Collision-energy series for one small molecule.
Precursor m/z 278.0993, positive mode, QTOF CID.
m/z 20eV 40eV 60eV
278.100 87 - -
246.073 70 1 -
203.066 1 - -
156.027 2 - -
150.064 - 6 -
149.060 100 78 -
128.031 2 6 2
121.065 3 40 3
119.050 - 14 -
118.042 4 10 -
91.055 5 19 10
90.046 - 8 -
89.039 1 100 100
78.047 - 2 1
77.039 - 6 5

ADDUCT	[M+H]+
FRAGMENTS	246.073 C14H10F2NO+, 149.060 C9H9O2+, 121.065 C8H9O+
FORMULA	C15H13F2NO2
SMILES	Fc1cc(NC(=O)c2cccc(COC)c2)ccc1F
NAME	N-(3,4-difluorophenyl)-3-(methoxymethyl)benzamide
